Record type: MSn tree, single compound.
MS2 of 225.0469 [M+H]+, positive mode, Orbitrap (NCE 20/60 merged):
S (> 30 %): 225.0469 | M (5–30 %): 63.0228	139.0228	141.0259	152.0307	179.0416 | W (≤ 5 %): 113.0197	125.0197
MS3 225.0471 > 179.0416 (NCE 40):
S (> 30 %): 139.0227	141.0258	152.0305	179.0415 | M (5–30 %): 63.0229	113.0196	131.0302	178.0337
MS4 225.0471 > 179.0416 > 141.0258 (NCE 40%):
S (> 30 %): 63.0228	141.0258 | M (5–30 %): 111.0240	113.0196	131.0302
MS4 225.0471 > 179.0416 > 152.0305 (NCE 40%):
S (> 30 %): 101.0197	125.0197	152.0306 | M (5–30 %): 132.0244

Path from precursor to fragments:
C10H7F2N2O2+ -(CH2O2)-> C9H5F2N2+ -(C3H2)-> C6H3F2N2+
C10H7F2N2O2+ -(CH2O2)-> C9H5F2N2+ -(CHN)-> C8H4F2N+
{"formula": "C10H6F2N2O2", "name": "1-(2,6-difluorophenyl)-1H-pyrazole-3-carboxylic acid", "smiles": "O=C(O)c1ccn(-c2c(F)cccc2F)n1"}
